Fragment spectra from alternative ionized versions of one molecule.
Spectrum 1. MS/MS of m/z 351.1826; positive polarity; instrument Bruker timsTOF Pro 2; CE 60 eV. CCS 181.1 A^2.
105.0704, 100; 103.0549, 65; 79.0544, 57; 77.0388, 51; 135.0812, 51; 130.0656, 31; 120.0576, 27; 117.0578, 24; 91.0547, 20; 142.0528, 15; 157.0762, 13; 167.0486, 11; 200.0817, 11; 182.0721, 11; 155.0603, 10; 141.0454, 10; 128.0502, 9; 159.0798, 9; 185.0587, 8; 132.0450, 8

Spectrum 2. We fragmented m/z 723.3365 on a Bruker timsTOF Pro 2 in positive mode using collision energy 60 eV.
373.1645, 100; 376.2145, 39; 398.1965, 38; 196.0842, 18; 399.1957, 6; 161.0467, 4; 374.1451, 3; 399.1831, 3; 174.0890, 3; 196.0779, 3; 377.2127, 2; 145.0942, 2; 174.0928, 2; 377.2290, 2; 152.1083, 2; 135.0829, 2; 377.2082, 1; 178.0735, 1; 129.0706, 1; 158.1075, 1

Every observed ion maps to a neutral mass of 350.1753 from 351.1826 as [M+H]+; 350.1736 from 723.3365 as [2M+Na]+.
Give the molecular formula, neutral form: C20H22N4O2. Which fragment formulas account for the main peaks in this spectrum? from the [2M+Na]+ precursor, 373.1645 C20H22N4NaO2+, 196.0842 C10H11N3Na+, 174.0890 C9H13NNaO+. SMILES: COc1cccc(CCNC(=O)Nc2nn(C)cc2-c2ccccc2)c1.
